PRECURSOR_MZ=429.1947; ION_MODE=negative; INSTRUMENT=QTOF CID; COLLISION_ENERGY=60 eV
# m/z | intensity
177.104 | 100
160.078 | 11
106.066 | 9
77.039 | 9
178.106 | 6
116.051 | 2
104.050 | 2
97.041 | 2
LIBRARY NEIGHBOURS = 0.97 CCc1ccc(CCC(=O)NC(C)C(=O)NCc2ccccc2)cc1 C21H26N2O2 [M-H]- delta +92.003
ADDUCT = [M+HCOO]-
FORMULA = C21H25FN4O2
SMILES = CC(NC(=O)NC1CCN(c2ccccc2F)C1)C(=O)NCc1ccccc1
NAME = N-benzyl-2-({[1-(2-fluorophenyl)pyrrolidin-3-yl]carbamoyl}amino)propanamide
